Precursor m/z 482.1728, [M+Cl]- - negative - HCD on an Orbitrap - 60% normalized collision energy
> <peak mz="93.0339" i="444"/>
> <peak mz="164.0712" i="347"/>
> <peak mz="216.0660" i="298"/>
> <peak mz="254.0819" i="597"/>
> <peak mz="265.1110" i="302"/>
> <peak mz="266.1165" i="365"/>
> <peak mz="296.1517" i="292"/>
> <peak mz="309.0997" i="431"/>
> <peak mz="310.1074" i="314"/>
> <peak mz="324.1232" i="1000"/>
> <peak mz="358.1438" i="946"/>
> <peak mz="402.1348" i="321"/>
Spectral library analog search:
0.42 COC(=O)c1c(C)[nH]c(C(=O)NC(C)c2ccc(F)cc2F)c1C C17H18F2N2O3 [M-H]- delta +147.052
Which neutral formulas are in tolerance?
C14H34ClN7O5S (+0.7 ppm), C20H26FN7O4 (+0.8 ppm), C19H39ClFNO3S2 (-2.2 ppm), C27H29NO5 (-2.6 ppm), C19H30FN3O8 (+3.8 ppm); 74 CHNOPSFCl formulas within 5 ppm
Elemental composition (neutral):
C27H29NO5
Connectivity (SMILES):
CCOc1ccc(C2C(C(=O)OC)=C(C)NC3=C2C(=O)CC(c2ccc(OC)cc2)C3)cc1
